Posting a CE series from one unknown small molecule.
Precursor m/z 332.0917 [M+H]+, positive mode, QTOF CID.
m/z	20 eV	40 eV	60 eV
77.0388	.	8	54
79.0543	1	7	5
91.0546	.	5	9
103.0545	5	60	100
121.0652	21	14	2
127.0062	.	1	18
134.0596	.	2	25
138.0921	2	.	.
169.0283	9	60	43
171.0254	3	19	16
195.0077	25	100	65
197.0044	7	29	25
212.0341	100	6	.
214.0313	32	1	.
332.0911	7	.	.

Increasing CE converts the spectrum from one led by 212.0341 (C7H7ClN5O+) to one led by 103.0545 (C8H7+).
Label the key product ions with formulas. 212.0341 C7H7ClN5O+, 195.0077 C7H4ClN4O+, 134.0596 C8H8NO+, 121.0652 C8H9O+, 103.0545 C8H7+, 77.0388 C6H5+
Formula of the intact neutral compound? C15H14ClN5O2
Predicted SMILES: O=C(Nc1nc2ccc(Cl)cn2n1)NC(CO)c1ccccc1
Compound: 3-{6-chloro-[1,2,4]triazolo[1,5-a]pyridin-2-yl}-1-(2-hydroxy-1-phenylethyl)urea
